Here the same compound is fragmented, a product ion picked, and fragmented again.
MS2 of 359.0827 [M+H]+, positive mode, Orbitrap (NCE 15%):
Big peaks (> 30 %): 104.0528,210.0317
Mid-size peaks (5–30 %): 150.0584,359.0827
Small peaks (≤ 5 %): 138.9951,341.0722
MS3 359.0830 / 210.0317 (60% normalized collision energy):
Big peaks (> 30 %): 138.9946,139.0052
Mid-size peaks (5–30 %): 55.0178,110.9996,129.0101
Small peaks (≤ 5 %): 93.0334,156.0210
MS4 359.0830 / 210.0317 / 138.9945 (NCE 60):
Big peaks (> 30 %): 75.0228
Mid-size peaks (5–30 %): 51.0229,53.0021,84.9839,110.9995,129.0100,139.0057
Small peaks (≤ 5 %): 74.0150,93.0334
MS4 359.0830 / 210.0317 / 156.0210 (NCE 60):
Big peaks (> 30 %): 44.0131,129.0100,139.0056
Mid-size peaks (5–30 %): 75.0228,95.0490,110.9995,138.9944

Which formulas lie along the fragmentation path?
C15H20ClN2O4S+, minus C5H11NO2S gives C10H9ClNO2+, minus C3H5NO gives C7H4ClO+
C15H20ClN2O4S+, minus C5H11NO2S gives C10H9ClNO2+, minus C3H2O gives C7H7ClNO+
- Assigned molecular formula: C15H19ClN2O4S
- 2D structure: CSCCC(NC(=O)CCNC(=O)c1ccc(Cl)cc1)C(=O)O
